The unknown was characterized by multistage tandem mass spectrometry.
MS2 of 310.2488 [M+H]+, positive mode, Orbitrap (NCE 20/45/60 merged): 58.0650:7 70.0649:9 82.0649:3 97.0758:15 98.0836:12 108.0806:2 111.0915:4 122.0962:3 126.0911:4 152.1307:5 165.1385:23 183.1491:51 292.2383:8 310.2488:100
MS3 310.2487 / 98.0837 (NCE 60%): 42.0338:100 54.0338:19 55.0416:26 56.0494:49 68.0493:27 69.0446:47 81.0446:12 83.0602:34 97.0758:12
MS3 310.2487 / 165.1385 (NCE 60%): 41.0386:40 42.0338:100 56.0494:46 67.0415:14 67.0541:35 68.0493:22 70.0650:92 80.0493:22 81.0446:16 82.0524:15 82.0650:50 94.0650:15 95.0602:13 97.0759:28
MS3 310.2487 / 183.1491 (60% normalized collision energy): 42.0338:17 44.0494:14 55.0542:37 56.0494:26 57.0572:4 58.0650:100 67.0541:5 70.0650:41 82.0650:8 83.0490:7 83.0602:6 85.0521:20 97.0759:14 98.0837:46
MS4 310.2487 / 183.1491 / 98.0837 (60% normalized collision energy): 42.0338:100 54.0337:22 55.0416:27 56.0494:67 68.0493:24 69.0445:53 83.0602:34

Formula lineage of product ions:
C17H32N3O2+, minus C12H22NO2 gives C5H10N2+
C17H32N3O2+, minus C7H15NO2 gives C10H17N2+
C17H32N3O2+, minus C7H13NO gives C10H19N2O+, minus C5H9O gives C5H10N2+
Q: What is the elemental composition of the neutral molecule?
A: C17H31N3O2
Q: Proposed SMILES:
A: C1(C(O)CN2CCN(CC(=O)N3CCCCCC3)CC2)CC1
